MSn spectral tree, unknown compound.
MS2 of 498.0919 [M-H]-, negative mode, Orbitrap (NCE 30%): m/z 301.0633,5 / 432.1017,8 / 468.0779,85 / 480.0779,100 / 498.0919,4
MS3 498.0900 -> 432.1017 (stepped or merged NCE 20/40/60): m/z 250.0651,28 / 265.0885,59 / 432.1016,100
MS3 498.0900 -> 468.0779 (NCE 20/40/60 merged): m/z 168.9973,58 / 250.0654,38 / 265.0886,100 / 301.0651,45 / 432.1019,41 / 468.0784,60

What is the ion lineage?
C24H19Cl2FN5O2- -(CH3ClO)-> C23H16ClFN5O-
C24H19Cl2FN5O2- -(CH2O)-> C23H17Cl2FN5O-
Formula: C24H20Cl2FN5O2
Class: Organic acids and derivatives > Carboxylic acids and derivatives > Carboxylic acid derivatives
Name: VX-11e
Smiles: Cc1cnc(Nc2ccc(F)cc2Cl)nc1-c1c[nH]c(C(=O)NC(CO)c2cccc(Cl)c2)c1
